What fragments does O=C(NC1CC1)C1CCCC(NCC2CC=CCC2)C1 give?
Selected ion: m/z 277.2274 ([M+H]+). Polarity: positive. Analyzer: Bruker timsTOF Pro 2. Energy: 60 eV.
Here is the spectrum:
strong (>30%): 79.054 [C6H7+] 81.070 [C6H9+]
medium (5-30%): 65.039 [C5H5+] 67.054 [C5H7+] 77.038 [C6H5+] 83.086 [C6H11+] 91.054 [C7H7+] 93.071 [C7H9+] 95.086 [C7H11+] 110.096 [C7H12N+] 126.091 [C7H12NO+] 138.091 [C8H12NO+]
